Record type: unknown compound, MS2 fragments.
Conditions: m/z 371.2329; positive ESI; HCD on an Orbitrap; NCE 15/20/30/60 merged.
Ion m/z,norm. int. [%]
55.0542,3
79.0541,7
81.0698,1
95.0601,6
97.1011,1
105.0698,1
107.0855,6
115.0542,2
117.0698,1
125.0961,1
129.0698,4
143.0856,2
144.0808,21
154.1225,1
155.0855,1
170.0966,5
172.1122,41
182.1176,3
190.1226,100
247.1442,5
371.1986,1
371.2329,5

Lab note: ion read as [M+H]+, so M = 371.2329 - 1.0073 = 370.2256 Da.
Within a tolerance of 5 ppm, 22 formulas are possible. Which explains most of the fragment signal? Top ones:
C22H30N2O3 -0.1 ppm, 100%
C16H31N6O2P +2.7 ppm, 97%
C15H27FN8O2 +4.1 ppm, 97%
Scoring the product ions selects C22H30N2O3 (mass error -0.1 ppm, RDBE 9).
Working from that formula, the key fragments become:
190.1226 C12H16NO+, loss of C10H15NO2
172.1122 C12H14N+, loss of C10H17NO3
170.0966 C12H12N+, loss of C10H19NO3
144.0808 C10H10N+, loss of C12H21NO3
107.0855 C8H11+, loss of C14H20N2O3
95.0601 C5H7N2+, loss of C17H24O3
79.0541 C6H7+, loss of C16H24N2O3
Bond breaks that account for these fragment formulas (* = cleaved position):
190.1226 *N1CCCC2(C1)OCc1ccccc12
79.0541 *c1ccccc1*
Conclusion: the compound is O=C(CCC1CCCC1)NCC(=O)N1CCCC2(C1)OCc1ccccc12, formula C22H30N2O3.
